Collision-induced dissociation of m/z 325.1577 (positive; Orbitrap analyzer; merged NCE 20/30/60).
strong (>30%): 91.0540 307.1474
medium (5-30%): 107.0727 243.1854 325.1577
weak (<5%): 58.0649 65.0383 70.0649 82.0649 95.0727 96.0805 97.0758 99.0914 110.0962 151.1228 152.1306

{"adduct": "[M+H]+", "neutral_mass": "324.1508", "precursor_ion": "C16H25N2O3S+", "fragments": "307.1474 C16H23N2O2S+; 152.1306 C9H16N2+; 107.0727 C7H9N+; 91.0540 C7H7+; 58.0649 C3H8N+", "neutral_losses": "H2O (water) to 307.1474", "diagnostic_ions": "91.0540 = benzyl/tropylium", "formula": "C16H24N2O3S", "rdbe": "6", "groups": "alcohol; tertiary amine; sulfonamide; benzene ring; piperazine", "smiles": "O=S(=O)(Cc1ccccc1)N1CCN(CC(O)C2CC2)CC1"}
